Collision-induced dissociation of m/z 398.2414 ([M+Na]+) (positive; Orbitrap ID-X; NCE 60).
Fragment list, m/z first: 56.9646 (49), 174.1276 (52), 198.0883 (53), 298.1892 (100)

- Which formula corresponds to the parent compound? C21H33N3O3
- Which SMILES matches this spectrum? C(=O)(OC(C)(C)C)N1CCCC(Cc2ccccc2)(C(=O)N(C)N(C)C)C1
